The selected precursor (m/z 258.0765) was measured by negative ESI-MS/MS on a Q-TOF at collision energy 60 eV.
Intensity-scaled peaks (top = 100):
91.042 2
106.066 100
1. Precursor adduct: [M-H]-
2. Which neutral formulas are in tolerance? C14H13NO4 (-2.6 ppm), C7H10FN7O3 (+3.3 ppm), C10H17N3OS2 (+9.5 ppm); 22 CHNOPSFCl formulas within 10 ppm
3. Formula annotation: C14H13NO4
4. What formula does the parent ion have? C14H12NO4-
5. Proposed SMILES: Cc1cc(NC(=O)c2ccoc2C)ccc1C(=O)O
